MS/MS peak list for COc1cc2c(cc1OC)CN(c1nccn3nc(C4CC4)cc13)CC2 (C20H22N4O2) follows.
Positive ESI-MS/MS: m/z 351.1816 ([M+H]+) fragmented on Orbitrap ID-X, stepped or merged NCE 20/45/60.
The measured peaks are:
Product m/z:
121.0648, 146.0725, 150.0675, 162.0676, 165.0911, 177.0910, 187.0979, 351.1813
INTENSITY:
0.10, 0.40, 0.08, 0.08, 0.13, 0.59, 0.23, 1.00
assignment:
C8H9O+, C10H10O+, C9H10O2+, C10H10O2+, C10H13O2+, C11H13O2+, C10H11N4+, C20H23N4O2+
